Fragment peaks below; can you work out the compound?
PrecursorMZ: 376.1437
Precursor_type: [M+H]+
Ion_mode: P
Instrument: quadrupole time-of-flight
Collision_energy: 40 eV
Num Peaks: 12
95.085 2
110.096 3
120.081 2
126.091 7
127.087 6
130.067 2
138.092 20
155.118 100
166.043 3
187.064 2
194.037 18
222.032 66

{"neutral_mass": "375.1350", "fragments": "222.032 C11H9ClNO2+, 194.037 C10H9ClNO+, 155.118 C8H15N2O+, 138.092 C8H12NO+, 126.091 C7H12NO+", "formula": "C19H22ClN3O3", "rdbe": "10", "smiles": "O=C(C1CCN(c2cccc(Cl)c2)C1=O)N1CCC(N2CCCC2=O)C1"}
